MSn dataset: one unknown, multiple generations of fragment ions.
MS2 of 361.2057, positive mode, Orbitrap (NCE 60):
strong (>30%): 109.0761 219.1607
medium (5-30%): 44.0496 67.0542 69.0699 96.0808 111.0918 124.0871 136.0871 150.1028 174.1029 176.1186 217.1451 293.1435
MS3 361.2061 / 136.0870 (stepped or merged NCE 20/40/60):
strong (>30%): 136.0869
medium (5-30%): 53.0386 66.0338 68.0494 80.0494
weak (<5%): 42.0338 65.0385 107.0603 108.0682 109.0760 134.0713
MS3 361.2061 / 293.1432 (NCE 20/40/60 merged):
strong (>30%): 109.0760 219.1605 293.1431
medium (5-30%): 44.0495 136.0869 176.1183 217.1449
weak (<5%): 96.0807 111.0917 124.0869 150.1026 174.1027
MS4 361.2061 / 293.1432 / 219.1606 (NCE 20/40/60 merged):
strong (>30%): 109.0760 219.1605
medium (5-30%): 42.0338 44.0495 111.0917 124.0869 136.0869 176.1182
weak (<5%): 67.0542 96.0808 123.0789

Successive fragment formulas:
C19H29N4OS+, minus C12H19NOS gives C7H10N3+
C19H29N4OS+, minus C5H8 gives C14H21N4OS+, minus C2H2OS gives C12H19N4+
Which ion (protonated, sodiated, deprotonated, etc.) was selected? [M+H]+
Which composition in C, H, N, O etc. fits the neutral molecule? C19H28N4OS
Structure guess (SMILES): Cc1ncnc(N2CC3CN(C(=O)CSC4CCCC4)CC3C2)c1C
